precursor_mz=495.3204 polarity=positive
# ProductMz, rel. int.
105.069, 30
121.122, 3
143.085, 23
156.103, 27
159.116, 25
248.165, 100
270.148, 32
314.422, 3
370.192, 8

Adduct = [2M+H]+
Neutral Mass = 247.1572
Formula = C15H21NO2
Groups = amide; benzene ring
Smiles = CC(=O)NCC1(c2ccccc2C)CCOCC1
Instrument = Bruker timsTOF Pro 2
Collision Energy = 40 eV
Ccs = 224.4
